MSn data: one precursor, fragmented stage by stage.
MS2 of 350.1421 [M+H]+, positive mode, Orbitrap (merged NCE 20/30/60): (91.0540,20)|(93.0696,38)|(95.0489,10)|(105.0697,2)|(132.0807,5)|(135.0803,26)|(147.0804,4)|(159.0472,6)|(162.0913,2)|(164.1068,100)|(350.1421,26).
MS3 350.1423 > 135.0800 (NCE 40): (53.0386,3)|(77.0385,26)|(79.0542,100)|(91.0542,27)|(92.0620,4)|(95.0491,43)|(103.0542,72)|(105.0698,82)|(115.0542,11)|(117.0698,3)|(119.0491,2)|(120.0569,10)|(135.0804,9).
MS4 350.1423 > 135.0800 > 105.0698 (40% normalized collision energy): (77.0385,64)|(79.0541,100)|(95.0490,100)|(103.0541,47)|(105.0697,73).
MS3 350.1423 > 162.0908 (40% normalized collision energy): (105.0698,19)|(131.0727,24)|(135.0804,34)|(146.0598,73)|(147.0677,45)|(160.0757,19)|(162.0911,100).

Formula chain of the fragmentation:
C18H24NO4S+ -(C9H13NO3S)-> C9H11O+ -(CH2O)-> C8H9+
C18H24NO4S+ -(C8H12O3S)-> C10H12NO+
Formula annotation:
C18H23NO4S
Structural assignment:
COc1cccc2c1CCN(C(=O)C1CC13CCS(=O)(=O)CC3)C2
